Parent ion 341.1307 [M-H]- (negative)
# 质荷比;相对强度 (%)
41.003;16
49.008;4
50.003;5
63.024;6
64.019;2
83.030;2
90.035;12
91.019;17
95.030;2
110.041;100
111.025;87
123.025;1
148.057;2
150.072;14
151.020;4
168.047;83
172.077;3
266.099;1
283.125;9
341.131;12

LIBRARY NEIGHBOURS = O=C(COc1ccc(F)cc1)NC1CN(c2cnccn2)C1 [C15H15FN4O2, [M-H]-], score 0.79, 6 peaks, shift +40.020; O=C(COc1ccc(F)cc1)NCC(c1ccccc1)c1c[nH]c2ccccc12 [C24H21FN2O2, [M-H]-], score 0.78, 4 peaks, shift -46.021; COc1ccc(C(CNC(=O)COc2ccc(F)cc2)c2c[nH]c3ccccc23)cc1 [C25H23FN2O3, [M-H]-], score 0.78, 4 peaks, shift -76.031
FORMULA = C19H19FN2O3
PRECURSOR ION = C19H18FN2O3-
FRAGMENTS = 283.125 C17H16FN2O-, 168.047 C8H7FNO2-, 150.072 C9H9FN-, 111.025 C6H4FO-, 91.019 C6H3O-, 63.024 C5H3-, 50.003 C3N-, 41.003 C2HO-
SMILES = C1CC(NC(=O)COc2ccc(F)cc2)C(c2ccccc2)NC1=O
NAME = rac-2-(4-fluorophenoxy)-N-[(2R,3S)-6-oxo-2-phenylpiperidin-3-yl]acetamide
INSTRUMENT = Orbitrap ID-X, MSn scans merged into one pseudo-MS2
COLLISION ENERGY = stepped or merged NCE 20/30/40/60
